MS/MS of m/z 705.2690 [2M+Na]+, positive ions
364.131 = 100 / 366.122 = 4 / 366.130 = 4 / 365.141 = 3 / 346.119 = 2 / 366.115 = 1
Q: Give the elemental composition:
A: C15H23N3O4S
Q: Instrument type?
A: Bruker timsTOF Pro 2
Q: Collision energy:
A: 60 eV
Q: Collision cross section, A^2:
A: 248.2
